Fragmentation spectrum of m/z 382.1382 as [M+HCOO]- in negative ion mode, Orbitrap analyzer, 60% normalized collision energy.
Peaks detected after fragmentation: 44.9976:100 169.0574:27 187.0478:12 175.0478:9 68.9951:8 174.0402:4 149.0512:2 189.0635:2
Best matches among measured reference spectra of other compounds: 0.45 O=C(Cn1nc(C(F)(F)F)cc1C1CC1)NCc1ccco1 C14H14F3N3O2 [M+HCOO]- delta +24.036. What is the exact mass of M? 337.1402. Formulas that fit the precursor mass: C17H18F3N3O (-0.6 ppm), C11H20FN5O6 (+0.7 ppm), C13H24ClN3O5 (-1.3 ppm), C12H24FN5OS2 (-1.9 ppm); 22 CHNOPSFCl formulas within 5 ppm. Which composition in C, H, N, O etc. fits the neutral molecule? C17H18F3N3O. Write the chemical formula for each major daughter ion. 68.9951 CF3-. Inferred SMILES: CC(NC(=O)Cn1nc(C(F)(F)F)cc1C1CC1)c1ccccc1.
